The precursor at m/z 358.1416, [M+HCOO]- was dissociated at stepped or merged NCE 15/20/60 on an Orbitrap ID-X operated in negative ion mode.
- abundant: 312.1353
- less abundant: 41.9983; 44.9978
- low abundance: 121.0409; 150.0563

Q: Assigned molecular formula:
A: C17H19N3O3
Q: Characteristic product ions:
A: 41.9983 = cyanate
Q: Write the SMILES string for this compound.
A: COc1cccc(C(=O)NCCCNC(=O)c2ccncc2)c1
Q: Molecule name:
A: N-{3-[(3-methoxybenzoyl)amino]propyl}isonicotinamide
